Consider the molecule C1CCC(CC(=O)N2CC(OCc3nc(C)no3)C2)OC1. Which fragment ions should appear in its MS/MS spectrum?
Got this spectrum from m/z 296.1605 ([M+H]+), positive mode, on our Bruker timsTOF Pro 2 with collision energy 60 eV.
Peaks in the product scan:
large (>30%): 67.056, 79.055, 81.070, 85.066. medium (5-30%): 67.041, 77.039, 83.052, 95.061.
